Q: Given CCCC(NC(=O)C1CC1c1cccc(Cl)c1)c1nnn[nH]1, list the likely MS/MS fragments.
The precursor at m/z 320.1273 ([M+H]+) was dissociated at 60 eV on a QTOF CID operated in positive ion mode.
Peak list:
144.0576 999
115.0547 961 C9H7+
116.0624 836 C9H8+
126.0468 108 C10H6+
125.0156 77 C7H6Cl+
161.0158 57 C10H6Cl+
143.0491 37 C10H7O+
89.0382 29 C7H5+
CCS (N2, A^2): 181.9
